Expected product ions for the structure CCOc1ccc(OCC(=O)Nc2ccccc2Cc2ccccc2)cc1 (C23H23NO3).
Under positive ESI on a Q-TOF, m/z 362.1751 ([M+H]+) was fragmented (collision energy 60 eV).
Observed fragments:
{182.0970, 0.32}
{181.0885, 0.09}
{180.0815, 0.11}
{167.0733, 0.13}
{165.0706, 0.25}
{123.0443, 0.06}
{118.0655, 0.05}
{117.0580, 0.04}
{110.0363, 0.37}
{109.0287, 0.12}
{106.0654, 0.18}
{95.0494, 0.08}
{91.0542, 1.00}
{81.0334, 0.09}
{77.0384, 0.12}
{65.0387, 0.06}
CCS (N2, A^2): 190.5
